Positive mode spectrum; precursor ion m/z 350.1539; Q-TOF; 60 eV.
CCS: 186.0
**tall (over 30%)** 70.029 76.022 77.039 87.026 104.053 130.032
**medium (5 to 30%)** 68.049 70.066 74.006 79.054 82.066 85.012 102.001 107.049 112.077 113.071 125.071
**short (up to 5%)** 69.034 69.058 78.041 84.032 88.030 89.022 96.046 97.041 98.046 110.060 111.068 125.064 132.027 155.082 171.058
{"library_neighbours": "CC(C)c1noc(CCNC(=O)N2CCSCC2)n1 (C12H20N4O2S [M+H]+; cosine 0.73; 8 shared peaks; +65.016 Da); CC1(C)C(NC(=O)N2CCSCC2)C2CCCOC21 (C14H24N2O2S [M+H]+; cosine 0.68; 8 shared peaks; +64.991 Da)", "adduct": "[M+H]+", "candidate_formulas": "C17H23N3O3S (+1.7 ppm), C22H20FNO2 (-3.4 ppm), C13H27F3NO2PS (+4.0 ppm), C19H24ClNO3 (+6.2 ppm), C14H24ClF4NO2 (+9.9 ppm); 63 CHNOPSFCl formulas within 10 ppm", "formula": "C17H23N3O3S", "precursor_ion": "C17H24N3O3S+", "fragments": "130.032 C5H8NOS+, 107.049 C7H7O+, 104.053 C4H10NS+, 87.026 C4H7S+, 82.066 C5H8N+, 77.039 C6H5+, 76.022 C2H6NS+, 70.029 C3H4NO+", "groups": "amide, urea, thioether, benzene ring, pyrrolidine", "name": "N-[1-(2-phenoxyacetyl)pyrrolidin-3-yl]thiomorpholine-4-carboxamide", "smiles": "O=C(COc1ccccc1)N1CCC(NC(=O)N2CCSCC2)C1"}
